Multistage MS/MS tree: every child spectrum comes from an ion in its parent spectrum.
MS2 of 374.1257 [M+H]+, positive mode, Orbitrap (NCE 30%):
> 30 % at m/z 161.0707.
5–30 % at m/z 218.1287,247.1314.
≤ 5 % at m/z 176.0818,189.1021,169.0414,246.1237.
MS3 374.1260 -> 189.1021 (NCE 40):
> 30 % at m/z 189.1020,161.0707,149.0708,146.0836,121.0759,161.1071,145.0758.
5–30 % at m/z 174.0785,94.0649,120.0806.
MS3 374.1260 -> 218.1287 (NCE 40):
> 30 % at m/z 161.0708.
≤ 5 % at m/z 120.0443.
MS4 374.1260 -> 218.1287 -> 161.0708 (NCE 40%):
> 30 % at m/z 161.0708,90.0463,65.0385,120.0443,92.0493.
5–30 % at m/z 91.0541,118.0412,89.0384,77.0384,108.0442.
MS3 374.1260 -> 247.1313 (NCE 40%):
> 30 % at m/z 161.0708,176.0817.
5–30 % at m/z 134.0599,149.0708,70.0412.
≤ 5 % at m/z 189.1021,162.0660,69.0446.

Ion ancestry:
C19H21ClN3O3+ -(C7H5ClO2)-> C12H16N3O+ -(C3H7N)-> C9H9N2O+
C19H21ClN3O3+ -(C6H4ClO)-> C13H17N3O2+
Question: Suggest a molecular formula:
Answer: C19H20ClN3O3
Question: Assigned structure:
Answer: Cn1nc(CNC(=O)C(C)(C)Oc2ccc(Cl)cc2)cc1-c1ccco1
